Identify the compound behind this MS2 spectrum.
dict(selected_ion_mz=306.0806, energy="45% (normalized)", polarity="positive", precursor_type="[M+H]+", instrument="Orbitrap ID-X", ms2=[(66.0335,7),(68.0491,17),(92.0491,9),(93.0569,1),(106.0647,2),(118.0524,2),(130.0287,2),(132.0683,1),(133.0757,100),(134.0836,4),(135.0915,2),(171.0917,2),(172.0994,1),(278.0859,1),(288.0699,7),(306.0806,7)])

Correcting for [M+H]+, the parent compound comes out at 306.0806 - 1.0073 = 305.0733 Da.
Accurate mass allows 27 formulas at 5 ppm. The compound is C15H13ClFN3O (+0.7 ppm, 10 rings plus double bonds).
Major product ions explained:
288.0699 C15H12ClFN3+, loss of water (H2O)
134.0836 C8H10N2+, loss of C7H4ClFNO
133.0757 C8H9N2+, loss of C7H5ClFNO
92.0491 C6H6N+, loss of C9H8ClFN2O
Fragment-to-structure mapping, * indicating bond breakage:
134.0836 *c1cc(C)nc(C2CC2)n1
133.0757 *c1cc(C)nc(C2CC2)n1
The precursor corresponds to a C15H13ClFN3O species with structure N(C(=O)c1cc(C)nc(C2CC2)n1)c1ccc(F)cc1Cl.
